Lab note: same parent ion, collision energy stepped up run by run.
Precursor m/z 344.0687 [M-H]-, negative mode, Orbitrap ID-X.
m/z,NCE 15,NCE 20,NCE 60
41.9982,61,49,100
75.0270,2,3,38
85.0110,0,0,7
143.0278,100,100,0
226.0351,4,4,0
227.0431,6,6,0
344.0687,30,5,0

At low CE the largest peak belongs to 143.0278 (C5H7N2OS-); by high CE, 41.9982 (CNO-) is largest.
{"fragments": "143.0278 C5H7N2OS-; 75.0270 C3H7S-; 41.9982 CNO-", "formula": "C14H14F3N3O2S", "smiles": "CCCSc1nnc(CNC(=O)c2cccc(C(F)(F)F)c2)o1"}
